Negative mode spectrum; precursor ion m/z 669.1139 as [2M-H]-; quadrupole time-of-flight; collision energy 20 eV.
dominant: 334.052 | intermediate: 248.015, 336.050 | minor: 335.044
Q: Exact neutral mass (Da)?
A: 335.0594
Q: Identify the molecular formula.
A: C13H18ClNO5S
Q: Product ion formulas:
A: 334.052 C13H17ClNO5S-; 248.015 C9H11ClNO3S-
Q: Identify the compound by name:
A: 3-(N-ethyl-4-chloro-2-methoxybenzenesulfonamido)-2-methylpropanoic acid
Q: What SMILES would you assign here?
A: CCN(CC(C)C(=O)O)S(=O)(=O)c1ccc(Cl)cc1OC
